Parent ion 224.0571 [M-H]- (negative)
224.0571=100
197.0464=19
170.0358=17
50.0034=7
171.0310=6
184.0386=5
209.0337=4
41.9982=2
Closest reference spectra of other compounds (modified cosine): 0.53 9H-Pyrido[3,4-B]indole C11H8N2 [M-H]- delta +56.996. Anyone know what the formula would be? C11H7N5O. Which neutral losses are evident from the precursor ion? CH3 (a methyl radical) to 209.0337; CHN (hydrogen cyanide) to 197.0464. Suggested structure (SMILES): Cc1nn2c([nH]c(=O)c3cccnc32)c1C#N. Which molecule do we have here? KDM4D-IN-1. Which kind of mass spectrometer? Orbitrap ID-X, MSn scans merged into one pseudo-MS2. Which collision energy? merged NCE 20/40/45/60.
